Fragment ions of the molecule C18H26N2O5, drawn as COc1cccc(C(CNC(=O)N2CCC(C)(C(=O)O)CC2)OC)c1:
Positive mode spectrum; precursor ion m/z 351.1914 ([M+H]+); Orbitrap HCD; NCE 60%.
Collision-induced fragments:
strong (>30%): 56.049 [C3H6N+] 81.069 [C6H9+] 82.065 [C5H8N+] 98.096 [C6H12N+] 142.086 [C7H12NO2+]
medium (5-30%): 55.054 [C4H7+] 69.070 [C5H9+] 71.049 [C4H7O+] 74.023 79.054 [C6H7+] 83.085 [C6H11+] 95.049 [C6H7O+] 124.075 [C7H10NO+] 150.091 [C9H12NO+]
weak (<5%): 42.034 [C2H4N+] 96.080 [C6H10N+]
